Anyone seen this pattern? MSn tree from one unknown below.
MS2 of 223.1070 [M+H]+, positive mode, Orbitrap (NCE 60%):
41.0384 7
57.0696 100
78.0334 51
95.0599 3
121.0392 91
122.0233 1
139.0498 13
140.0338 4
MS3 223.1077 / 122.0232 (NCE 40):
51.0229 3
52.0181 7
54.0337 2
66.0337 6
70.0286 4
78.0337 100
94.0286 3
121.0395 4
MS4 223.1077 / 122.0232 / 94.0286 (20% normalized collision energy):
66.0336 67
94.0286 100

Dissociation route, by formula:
C11H15N2O3+, minus C5H11NO gives C6H4NO2+, minus CO gives C5H4NO+
Top-ranked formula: C11H14N2O3. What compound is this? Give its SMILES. CC(C)(C)C(=O)Nc1ccncc1C(=O)O.
